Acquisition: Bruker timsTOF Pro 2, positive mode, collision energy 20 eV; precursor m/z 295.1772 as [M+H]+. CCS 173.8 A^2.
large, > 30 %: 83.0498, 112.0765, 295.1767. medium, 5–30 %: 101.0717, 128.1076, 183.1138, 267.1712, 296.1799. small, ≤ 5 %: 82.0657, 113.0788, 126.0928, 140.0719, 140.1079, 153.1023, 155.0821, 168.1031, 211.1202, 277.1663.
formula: C14H22N4O3
smiles: O=C(Cn1cc(CCCO)nn1)N1CCOCC1C1CC1
